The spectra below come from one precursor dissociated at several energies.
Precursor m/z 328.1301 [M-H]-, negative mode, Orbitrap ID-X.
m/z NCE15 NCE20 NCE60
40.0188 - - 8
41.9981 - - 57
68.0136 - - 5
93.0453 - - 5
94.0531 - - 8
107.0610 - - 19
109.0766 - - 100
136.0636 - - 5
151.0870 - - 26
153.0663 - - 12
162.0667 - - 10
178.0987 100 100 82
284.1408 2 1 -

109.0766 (C6H9N2-) becomes the base peak at high energy, while 178.0987 (C9H12N3O-) holds that role at low energy.
Fragmentation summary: 178.0987 C9H12N3O-; 151.0870 C8H11N2O-; 109.0766 C6H9N2-; 107.0610 C6H7N2-; 41.9981 CNO-. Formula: C17H19N3O4. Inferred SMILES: Cc1nn(C)c(C)c1C(=O)N1CCOc2ccccc2C1C(=O)O.
